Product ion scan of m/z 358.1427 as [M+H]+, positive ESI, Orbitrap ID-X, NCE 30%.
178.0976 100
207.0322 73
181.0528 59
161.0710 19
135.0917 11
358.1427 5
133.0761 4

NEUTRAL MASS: 357.1356
CANDIDATE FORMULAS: C9H21F5N5O2P (+0.3 ppm), C18H20ClN5O (-0.6 ppm), C12H21F2N3O7 (+1.9 ppm), C16H24FN3OS2 (+2.6 ppm), C14H26F2NO3PS (+4.2 ppm); 35 CHNOPSFCl formulas within 5 ppm
FORMULA: C18H20ClN5O
RDBE: 11
SMILES: C1C(c2ccn[nH]2)CCCN1C(=O)c1c(CC)nc2ccc(Cl)cn12
